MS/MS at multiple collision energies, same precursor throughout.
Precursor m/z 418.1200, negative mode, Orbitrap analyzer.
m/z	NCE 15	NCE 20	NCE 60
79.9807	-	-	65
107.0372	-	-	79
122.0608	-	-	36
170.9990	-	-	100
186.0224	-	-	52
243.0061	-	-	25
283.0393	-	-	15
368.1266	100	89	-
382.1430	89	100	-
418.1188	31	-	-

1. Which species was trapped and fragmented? [M+Cl]-
2. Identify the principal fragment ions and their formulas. 382.1430 C17H24N3O5S-, 368.1266 C16H22N3O5S-, 283.0393 C11H11N2O5S-, 186.0224 C7H8NO3S-, 122.0608 C7H8NO-, 79.9807 H2NO2S-
3. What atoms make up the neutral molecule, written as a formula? C17H25N3O5S
4. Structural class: Benzenoids > Benzene and substituted derivatives > Benzenesulfonamides
5. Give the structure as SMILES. c1(C(=O)NCC2CCCN2CC=C)cc(S(N)(=O)=O)cc(OC)c1OC
6. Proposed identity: Veralipride
